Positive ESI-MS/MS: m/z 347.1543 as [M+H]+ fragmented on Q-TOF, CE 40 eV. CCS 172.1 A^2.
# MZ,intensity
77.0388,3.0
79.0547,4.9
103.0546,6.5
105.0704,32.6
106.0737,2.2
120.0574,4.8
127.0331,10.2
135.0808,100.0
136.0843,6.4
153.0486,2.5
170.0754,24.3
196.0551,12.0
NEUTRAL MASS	346.1463
PRECURSOR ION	C17H23N4O2S+
FRAGMENTS	170.0754 C7H12N3S+, 135.0808 C9H11O+, 105.0704 C8H9+
DIAGNOSTIC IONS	77.0388 = phenyl
FORMULA	C17H22N4O2S
RDBE	9
GROUPS	methoxy, aniline nitrogen, urea, benzene ring, piperazine, thiazole
SMILES	s1ccnc1N1CCN(C(=O)NC(C)c2ccccc2OC)CC1
